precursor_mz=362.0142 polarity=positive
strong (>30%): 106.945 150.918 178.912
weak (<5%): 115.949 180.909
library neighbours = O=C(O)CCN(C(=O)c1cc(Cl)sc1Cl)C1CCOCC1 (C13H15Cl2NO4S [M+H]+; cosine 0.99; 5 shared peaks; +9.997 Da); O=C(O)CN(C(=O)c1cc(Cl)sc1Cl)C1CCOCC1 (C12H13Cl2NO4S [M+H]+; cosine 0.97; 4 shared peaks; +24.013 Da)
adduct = [M+H]+
candidate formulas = C11H4ClN9O4 (-1.5 ppm), C13H13Cl2N3O3S (+4.0 ppm), C12H7N7O3S2 (+4.8 ppm); 134 CHNOPSFCl formulas within 10 ppm
formula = C13H13Cl2N3O3S
groups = amide; methoxy; pyrrolidine; thiophene; aryl chloride
smiles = COC1CC(c2nnc(C)o2)N(C(=O)c2cc(Cl)sc2Cl)C1
instrument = Bruker timsTOF Pro 2
collision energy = 60 eV
ccs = 177.0
